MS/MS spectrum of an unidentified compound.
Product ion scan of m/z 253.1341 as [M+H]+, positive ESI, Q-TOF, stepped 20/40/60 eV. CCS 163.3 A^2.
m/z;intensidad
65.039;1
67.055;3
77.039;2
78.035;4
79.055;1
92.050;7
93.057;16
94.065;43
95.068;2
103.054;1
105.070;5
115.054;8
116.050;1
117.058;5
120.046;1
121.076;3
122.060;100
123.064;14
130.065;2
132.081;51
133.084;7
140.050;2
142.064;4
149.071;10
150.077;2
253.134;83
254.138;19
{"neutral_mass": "252.1263", "formula": "C16H16N2O", "rdbe": "10", "groups": "amide; benzene ring; pyridine", "smiles": "Cc1ccc(C(=O)N2CCc3ccccc3C2)cn1"}
